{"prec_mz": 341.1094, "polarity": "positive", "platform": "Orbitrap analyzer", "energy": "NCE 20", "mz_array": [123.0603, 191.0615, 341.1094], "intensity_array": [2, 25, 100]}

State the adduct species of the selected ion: [M+H]+. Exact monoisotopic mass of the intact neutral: 340.1023. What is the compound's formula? C19H14F2N2O2. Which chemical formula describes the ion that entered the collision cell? C19H15F2N2O2+. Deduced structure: c1cc(F)ccc1-c1cc(=O)n(C(C)C(=O)c2ccc(F)cc2)cn1.
